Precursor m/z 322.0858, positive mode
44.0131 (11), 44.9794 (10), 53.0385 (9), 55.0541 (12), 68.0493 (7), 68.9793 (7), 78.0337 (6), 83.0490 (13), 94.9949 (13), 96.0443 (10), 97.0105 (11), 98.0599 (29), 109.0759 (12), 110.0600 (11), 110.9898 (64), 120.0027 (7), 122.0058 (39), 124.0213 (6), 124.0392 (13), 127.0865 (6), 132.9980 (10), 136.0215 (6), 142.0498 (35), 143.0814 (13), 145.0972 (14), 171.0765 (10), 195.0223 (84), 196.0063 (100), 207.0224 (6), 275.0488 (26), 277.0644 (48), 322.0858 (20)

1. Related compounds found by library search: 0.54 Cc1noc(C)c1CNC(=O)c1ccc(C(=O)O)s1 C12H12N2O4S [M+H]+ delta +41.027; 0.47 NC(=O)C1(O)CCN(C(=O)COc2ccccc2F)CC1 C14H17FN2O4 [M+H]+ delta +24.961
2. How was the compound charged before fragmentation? [M+H]+
3. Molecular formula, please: C14H15N3O4S
4. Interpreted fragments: 277.0644 C13H13N2O3S+, 195.0223 C8H7N2O2S+, 142.0498 C6H8NO3+, 122.0058 C6H4NS+, 98.0599 C5H8NO+
5. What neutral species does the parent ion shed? CH3NO (formamide (or NH3 + CO)) to 277.0644
6. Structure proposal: NC(=O)C1(O)CCN(C(=O)c2cc(-c3cccs3)on2)CC1
7. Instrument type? Orbitrap ID-X, MSn scans merged into one pseudo-MS2
8. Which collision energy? merged NCE 20/30/40/60
